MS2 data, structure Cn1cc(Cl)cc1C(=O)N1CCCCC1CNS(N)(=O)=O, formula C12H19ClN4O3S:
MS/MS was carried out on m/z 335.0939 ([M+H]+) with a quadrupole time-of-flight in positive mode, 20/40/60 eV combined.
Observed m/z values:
data = [
    (142.006,1000,"C6H5ClNO+"),
    (238.111,580,"C12H17ClN3+"),
    (239.107,144),
    (114.011,126,"C5H5ClN+"),
    (87.000,76),
    (256.121,65,"C12H19ClN3O+"),
    (78.034,53,"C5H4N+"),
    (318.068,32,"C12H17ClN3O3S+"),
    (141.103,31,"C7H13N2O+")
]
